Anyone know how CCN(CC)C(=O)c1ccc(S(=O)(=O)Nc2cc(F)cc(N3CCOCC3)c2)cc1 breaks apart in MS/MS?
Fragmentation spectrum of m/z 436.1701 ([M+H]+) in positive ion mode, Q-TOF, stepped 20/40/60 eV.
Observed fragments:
m/z  Relative
104.026  7
138.063  6
151.068  6
152.075  6
165.083  7
168.082  6
169.090  16
177.112  14
196.101  39
255.093  22
299.119  19
436.172  100
